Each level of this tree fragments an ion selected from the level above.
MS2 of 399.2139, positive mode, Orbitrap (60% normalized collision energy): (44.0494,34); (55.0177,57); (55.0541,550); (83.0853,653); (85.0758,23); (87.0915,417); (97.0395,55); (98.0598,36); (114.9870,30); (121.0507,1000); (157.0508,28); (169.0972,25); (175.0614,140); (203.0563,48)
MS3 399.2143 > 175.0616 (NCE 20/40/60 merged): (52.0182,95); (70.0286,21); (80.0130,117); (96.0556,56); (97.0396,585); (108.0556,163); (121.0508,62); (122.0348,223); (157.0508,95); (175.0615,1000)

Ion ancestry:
C20H27N6O3+ -(C12H20N2O2)-> C8H7N4O+
By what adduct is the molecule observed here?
[M+H]+
What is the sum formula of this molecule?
C20H26N6O3
Structure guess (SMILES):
O=C(CCc1nc(-c2ncccn2)no1)N1CCN(C(=O)C2CCCCC2)CC1
